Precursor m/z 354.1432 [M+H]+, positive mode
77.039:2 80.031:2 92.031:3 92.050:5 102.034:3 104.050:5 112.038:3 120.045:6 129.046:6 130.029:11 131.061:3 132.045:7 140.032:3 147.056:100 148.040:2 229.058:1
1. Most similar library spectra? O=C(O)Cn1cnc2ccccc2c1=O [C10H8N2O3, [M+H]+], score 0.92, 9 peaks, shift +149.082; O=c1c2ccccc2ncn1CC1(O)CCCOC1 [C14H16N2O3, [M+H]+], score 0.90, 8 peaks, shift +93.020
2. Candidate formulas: C17H18F3N3O2 (+2.3 ppm), C11H23N5O6S (-2.8 ppm), C15H29ClNO2PS (+4.0 ppm), C11H21ClFN7O3 (-5.4 ppm); 68 CHNOPSFCl formulas within 10 ppm
3. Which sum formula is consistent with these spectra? C17H18F3N3O2
4. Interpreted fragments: 112.038 C3H5F3N+
5. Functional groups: amide, benzene ring, pyrimidine, trifluoromethyl
6. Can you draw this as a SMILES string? CC(C1CC1)N(CC(F)(F)F)C(=O)Cn1cnc2ccccc2c1=O
7. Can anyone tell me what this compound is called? N-(1-cyclopropylethyl)-2-(4-oxo-3,4-dihydroquinazolin-3-yl)-N-(2,2,2-trifluoroethyl)acetamide
8. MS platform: Bruker timsTOF Pro 2
9. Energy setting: 60 eV
10. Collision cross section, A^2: 179.1
